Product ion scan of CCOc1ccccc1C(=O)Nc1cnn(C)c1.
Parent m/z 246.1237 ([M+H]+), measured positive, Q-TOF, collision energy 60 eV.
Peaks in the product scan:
# Peak m/z | INTENSITY
65.0395 | 4
77.0388 | 49
91.0544 | 18
92.0259 | 7
93.0337 | 59
93.0704 | 4
96.0556 | 3
102.0340 | 3
102.0465 | 5
103.0546 | 24
104.0494 | 8
108.0555 | 4
121.0298 | 100
124.0512 | 5
131.0497 | 35
132.0452 | 3
Ion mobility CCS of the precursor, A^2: 159.2
